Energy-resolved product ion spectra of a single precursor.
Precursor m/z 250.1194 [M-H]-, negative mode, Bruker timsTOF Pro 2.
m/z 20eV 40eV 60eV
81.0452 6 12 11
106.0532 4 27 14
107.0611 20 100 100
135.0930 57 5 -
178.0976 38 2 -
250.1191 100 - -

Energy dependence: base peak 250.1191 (C12H16N3O3-) at low CE -> 107.0611 (C6H7N2-) at high CE.
fragments: 178.0976 C9H12N3O-; 135.0930 C8H11N2-; 107.0611 C6H7N2-; 106.0532 C6H6N2-; 81.0452 C4H5N2-
formula: C12H17N3O3
smiles: CCN1C(=O)CC(C(=O)O)C1c1nccn1CC
